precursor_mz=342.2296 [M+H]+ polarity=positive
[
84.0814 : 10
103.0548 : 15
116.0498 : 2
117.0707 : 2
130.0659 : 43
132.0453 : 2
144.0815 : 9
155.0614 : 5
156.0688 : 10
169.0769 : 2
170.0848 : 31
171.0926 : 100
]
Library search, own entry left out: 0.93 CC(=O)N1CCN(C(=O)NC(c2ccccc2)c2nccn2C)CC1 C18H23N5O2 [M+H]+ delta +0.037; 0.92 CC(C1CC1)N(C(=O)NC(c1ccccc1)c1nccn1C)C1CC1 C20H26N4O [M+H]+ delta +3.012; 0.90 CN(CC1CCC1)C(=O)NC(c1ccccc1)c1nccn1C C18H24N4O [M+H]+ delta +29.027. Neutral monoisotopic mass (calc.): 341.2216. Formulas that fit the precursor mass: C19H27N5O (+2.2 ppm), C11H31N7O3S (+4.1 ppm), C13H29F2N5O3 (-4.5 ppm), C18H31NO5 (+6.2 ppm), C16H33F2NO2S (+6.8 ppm); 17 CHNOPSFCl formulas within 10 ppm. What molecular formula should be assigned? C19H27N5O. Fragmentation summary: 171.0926 C11H11N2+, 170.0848 C11H10N2+, 84.0814 C5H10N+. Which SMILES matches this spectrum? c1ccccc1C(NC(=O)N1CCCC(N(C)C)C1)c1nccn1C. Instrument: Bruker timsTOF Pro 2. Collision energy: 60 eV. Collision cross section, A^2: 259.3.
